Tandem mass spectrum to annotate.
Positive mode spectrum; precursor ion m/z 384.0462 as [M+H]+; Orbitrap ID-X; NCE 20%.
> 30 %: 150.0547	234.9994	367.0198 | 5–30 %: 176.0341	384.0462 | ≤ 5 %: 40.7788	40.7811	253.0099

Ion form [M+H]+; neutral M computed as 384.0462 - 1.0073 = 383.0389.
Entry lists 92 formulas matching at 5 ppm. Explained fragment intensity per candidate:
C13H14ClN7OS2 -0.1 ppm, 98%
C12H14N7O2PS2 +0.3 ppm, 98%
C13H13F4N3O2S2 +1.0 ppm, 98%
C18H13N3O3S2 -2.4 ppm, 98%
Tie-break: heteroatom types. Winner C18H13N3O3S2 (-2.4 ppm, RDBE 14); runner-up C13H14ClN7OS2 needs more element kinds.
Peak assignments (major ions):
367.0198 C18H11N2O3S2+, loss of ammonia (H3N)
234.9994 C10H7N2OS2+, loss of C8H7NO2
176.0341 C9H6NO3+, loss of C9H8N2S2
150.0547 C8H8NO2+, loss of C10H6N2OS2
Proposed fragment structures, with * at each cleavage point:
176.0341 *C(=O)NC(*)c1ccc2c(c1)OCO2
We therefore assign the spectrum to O=C1NC(c2ccc3c(c2)OCO3)Nc2c1sc(=S)n2-c1ccccc1, a compound of formula C18H13N3O3S2.
